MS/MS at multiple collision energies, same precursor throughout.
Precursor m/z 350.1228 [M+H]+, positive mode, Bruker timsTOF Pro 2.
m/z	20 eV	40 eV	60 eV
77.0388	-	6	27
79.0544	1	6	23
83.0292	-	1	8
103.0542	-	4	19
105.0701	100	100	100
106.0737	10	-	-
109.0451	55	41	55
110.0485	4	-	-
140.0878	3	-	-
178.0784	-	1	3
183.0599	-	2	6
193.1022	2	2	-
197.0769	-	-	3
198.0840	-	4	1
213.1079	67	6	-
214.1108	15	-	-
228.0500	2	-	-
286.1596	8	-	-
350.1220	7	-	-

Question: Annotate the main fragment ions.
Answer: 109.0451 C7H6F+, 105.0701 C8H9+, 103.0542 C8H7+, 79.0544 C6H7+, 77.0388 C6H5+
Question: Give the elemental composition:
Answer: C18H20FNO3S
Question: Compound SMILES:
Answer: c1(CN(C)C(=O)CS(=O)(=O)Cc2cccc(C)c2)ccccc1F
